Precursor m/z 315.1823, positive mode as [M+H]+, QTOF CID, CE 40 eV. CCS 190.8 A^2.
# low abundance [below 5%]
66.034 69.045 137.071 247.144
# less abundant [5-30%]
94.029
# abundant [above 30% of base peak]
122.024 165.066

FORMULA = C17H22N4O2
RDBE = 9
SMILES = O=C(NCCn1ccnc1)c1ccnc(OC2CCCCC2)c1
